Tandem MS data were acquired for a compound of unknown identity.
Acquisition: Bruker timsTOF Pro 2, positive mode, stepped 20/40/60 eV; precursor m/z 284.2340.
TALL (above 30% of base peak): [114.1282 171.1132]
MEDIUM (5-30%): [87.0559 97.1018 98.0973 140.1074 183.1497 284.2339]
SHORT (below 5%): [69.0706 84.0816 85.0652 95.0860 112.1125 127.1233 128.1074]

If [M+H]+ is correct, the neutral compound is 284.2340 - 1.0073 = 283.2267 Da.
Candidates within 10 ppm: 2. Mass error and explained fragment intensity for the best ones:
C15H29N3O2 +2.6 ppm, 95%
C8H26FN9O +8.1 ppm, 45%
Formula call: C15H29N3O2 | +2.6 ppm | RDBE 3
Working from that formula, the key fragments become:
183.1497 C10H19N2O+, loss of C5H11NO
171.1132 C8H15N2O2+, loss of C7H15N
140.1074 C8H14NO+, loss of C7H16N2O
114.1282 C7H16N+, loss of C8H14N2O2
98.0973 C6H12N+, loss of C9H18N2O2
97.1018 C7H13+, loss of C8H17N3O2
87.0559 C3H7N2O+, loss of C12H23NO
Here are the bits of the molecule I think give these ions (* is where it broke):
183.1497 *CCNC(=O)N1CCC(C)C(C)C1
171.1132 *C(=O)NCCNC(=O)C(C)(C)C
140.1074 *C(=O)N1CCC(C)C(C)C1
114.1282 *N1CCC(C)C(C)C1
Identified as N-{2-[(3,4-dimethylpiperidine-1-carbonyl)amino]ethyl}-2,2-dimethylpropanamide (C15H29N3O2); SMILES: CC1CCN(C(=O)NCCNC(=O)C(C)(C)C)CC1C
